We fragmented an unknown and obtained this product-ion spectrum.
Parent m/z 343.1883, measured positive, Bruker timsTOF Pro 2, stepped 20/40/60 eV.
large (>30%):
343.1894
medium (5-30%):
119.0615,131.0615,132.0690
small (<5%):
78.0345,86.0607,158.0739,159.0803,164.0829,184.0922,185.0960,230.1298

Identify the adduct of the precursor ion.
[M+H]+
Determine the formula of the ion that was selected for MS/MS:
C17H23N6O2+
Proposed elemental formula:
C17H22N6O2
Index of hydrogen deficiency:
10
Assigned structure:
CCn1c(C2CC(OC)CN2Cc2cccc3nccn23)n[nH]c1=O
